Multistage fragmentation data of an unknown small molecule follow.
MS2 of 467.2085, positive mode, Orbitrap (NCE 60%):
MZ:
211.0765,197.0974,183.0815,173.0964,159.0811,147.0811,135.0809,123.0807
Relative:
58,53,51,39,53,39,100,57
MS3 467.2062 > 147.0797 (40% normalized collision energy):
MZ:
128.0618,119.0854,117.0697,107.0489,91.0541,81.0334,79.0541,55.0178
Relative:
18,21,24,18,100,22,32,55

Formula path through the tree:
C27H31O7+ -(C17H20O6)-> C10H11O+
Question: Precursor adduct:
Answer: [M+H]+
Question: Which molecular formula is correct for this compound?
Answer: C27H30O7
Question: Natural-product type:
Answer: Terpenoids; Triterpenoids; Limonoids
Question: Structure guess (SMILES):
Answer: COC(=O)CC1C2(C)C3=C(C)C(c4ccoc4)CC3OC2C2OC(=O)C3(C)C=CC(=O)C1(C)C23
Question: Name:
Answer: Nimbolide
Question: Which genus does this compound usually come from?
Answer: Azadirachta
